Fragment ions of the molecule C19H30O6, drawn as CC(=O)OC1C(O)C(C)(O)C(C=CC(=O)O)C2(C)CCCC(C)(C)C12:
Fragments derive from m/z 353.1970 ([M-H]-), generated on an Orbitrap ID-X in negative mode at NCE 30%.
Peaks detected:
59.0134; 36 / 85.0291; 100 / 87.0447; 40 / 193.1591; 35 / 231.1746; 57 / 237.1488; 77 / 249.1851; 32 / 293.1746; 34
